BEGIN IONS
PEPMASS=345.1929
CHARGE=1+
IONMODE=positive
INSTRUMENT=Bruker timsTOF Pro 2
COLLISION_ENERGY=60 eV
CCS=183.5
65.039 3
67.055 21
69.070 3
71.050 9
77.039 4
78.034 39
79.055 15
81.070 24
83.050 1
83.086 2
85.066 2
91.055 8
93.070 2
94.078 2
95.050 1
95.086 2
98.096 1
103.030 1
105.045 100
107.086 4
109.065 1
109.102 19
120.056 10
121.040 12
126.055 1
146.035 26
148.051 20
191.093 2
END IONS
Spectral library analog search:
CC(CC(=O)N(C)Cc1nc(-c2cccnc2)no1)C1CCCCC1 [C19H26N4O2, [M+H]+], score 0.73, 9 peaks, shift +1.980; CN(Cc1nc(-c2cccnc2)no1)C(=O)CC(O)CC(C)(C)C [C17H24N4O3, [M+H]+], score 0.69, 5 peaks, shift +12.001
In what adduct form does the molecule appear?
[M+H]+
Neutral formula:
C18H24N4O3
Can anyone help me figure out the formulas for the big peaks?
148.051 C7H6N3O+, 146.035 C7H4N3O+, 120.056 C6H6N3+, 109.102 C8H13+, 81.070 C6H9+, 79.055 C6H7+, 78.034 C5H4N+, 67.055 C5H7+
SMILES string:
CC(C)C1OCCCC1C(=O)N(C)Cc1nc(-c2cccnc2)no1
